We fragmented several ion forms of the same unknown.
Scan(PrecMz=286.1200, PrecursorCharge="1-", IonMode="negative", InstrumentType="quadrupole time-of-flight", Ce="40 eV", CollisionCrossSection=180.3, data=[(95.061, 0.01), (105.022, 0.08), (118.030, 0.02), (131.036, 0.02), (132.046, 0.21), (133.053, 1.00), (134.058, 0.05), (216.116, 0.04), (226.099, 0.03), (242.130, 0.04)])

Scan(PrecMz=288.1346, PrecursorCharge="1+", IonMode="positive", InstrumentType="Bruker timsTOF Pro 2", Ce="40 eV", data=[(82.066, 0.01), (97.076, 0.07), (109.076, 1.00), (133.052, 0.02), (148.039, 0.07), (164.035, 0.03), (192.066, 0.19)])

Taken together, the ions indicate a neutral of 287.1273 from 286.1200 as [M-H]-, 287.1273 from 288.1346 as [M+H]+.
Formula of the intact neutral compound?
C15H17N3O3
Major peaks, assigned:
from the [M+H]+ precursor, 192.066 C10H10NO3+; 148.039 C8H6NO2+; 109.076 C6H9N2+; 97.076 C5H9N2+
SMILES:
Cc1cc(CN2CCOc3c(C(=O)O)cccc32)n(C)n1
